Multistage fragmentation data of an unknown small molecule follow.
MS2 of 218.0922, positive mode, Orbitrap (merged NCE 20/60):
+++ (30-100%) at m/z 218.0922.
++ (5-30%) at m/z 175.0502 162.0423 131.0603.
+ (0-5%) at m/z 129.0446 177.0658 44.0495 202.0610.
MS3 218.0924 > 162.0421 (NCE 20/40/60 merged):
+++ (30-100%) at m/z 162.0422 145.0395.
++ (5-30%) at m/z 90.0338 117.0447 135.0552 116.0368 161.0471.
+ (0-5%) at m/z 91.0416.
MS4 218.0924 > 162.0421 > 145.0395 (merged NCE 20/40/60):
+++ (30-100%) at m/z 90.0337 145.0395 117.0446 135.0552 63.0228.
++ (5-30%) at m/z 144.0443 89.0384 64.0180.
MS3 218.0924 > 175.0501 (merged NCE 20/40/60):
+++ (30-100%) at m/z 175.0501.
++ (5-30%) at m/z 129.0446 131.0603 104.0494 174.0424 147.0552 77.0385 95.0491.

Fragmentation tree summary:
C11H12N3O2+ -(C2H5N)-> C9H7N2O2+
Q: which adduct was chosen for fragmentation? [M+H]+. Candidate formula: C11H11N3O2. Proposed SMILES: CN(C)c1ncnc2cc(C(=O)O)ccc12.
